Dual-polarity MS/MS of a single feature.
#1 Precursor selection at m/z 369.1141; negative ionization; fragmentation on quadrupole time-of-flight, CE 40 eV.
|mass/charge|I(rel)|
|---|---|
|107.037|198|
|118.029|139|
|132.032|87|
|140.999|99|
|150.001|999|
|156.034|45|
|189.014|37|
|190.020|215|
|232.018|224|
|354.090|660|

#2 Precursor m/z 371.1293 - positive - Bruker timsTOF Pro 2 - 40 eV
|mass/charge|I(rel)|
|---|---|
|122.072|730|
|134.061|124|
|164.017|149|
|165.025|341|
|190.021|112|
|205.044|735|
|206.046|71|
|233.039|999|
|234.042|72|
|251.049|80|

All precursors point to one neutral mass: 370.1214 from 369.1141 as [M-H]-, 370.1220 from 371.1293 as [M+H]+.
1. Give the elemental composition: C17H18N6O2S
2. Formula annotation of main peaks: from the [M-H]- precursor, 354.090 C16H14N6O2S-, 232.018 C10H6N3O2S-, 190.020 C7H4N5S-, 150.001 C7H4NOS-, 107.037 C4H3N4-
3. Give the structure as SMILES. COc1ccc(Nc2nc(C(=O)NC3CCCn4ncnc43)cs2)cc1
